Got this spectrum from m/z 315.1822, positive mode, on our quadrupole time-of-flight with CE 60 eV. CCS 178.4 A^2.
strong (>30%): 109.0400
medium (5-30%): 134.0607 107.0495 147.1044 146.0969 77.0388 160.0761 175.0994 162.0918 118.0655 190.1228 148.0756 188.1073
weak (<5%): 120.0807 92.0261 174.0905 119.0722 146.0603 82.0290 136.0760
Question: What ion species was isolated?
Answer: [M+H]+
Question: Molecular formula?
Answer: C17H22N4O2
Question: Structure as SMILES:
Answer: COc1cccc(N2CCCC(NC(=O)c3cnn(C)c3)C2)c1
